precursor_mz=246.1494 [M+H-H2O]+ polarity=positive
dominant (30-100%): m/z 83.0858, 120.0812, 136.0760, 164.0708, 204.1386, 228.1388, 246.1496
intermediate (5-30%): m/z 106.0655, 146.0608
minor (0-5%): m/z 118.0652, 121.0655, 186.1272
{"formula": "C15H21NO3", "precursor_ion": "C15H20NO2+", "fragments": "228.1388 C15H18NO+, 164.0708 C9H10NO2+, 136.0760 C8H10NO+, 120.0812 C8H10N+, 83.0858 C6H11+", "neutral_losses": "H2O (water) to 228.1388", "groups": "amide; alcohol; benzene ring", "smiles": "O=C(CC1(O)CCCC1)Nc1ccc(CCO)cc1", "instrument": "Bruker timsTOF Pro 2", "collision_energy": "20 eV", "ccs": "162.8"}
